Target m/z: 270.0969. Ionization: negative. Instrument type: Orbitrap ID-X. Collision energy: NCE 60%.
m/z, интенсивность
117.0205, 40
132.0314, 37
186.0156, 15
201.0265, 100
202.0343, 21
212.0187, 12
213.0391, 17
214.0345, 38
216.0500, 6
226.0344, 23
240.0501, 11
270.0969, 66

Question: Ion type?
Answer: [M-H]-
Question: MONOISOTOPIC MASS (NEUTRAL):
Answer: 271.1045
Question: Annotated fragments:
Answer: 226.0344 C8H3F3N5-; 214.0345 C7H3F3N5-; 202.0343 C6H3F3N5-; 132.0314 C5H2N5-; 117.0205 C5HN4-
Question: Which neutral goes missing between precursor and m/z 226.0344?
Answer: C3H8
Question: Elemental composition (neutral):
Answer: C11H12F3N5
Question: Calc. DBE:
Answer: 7
Question: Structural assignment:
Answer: FC(F)(F)c1nc(N2CCCCC2)c2[nH]cnc2n1
